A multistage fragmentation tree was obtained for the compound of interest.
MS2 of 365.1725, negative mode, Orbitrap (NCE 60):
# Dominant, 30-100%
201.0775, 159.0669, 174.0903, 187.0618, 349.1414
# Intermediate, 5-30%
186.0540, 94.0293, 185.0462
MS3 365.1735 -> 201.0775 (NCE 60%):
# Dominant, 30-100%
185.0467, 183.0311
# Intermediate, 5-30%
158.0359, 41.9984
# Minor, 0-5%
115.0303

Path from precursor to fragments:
C19H21N6O2- -(C9H12N2O)-> C10H9N4O-
{"adduct": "[M-H]-", "formula": "C19H22N6O2", "smiles": "CN(C)c1nc2ccc(NC(=O)c3cncc(N4CCOCC4)c3)cc2[nH]1"}
